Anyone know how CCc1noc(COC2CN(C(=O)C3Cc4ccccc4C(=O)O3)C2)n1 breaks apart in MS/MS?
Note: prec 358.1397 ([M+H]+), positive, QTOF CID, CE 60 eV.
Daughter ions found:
77.0393 (4, C6H5+), 81.0471 (30, C4H5N2+), 91.0553 (100, C7H7+), 103.0554 (12, C8H7+), 105.0345 (2, C7H5O+), 111.0562 (4, C5H7N2O+), 119.0501 (83, C8H7O+), 128.0501 (5, C9H6N+), 129.0340 (3, C9H5O+), 131.0499 (11, C9H7O+), 133.0293 (10, C8H5O2+), 147.0450 (7, C9H7O2+)
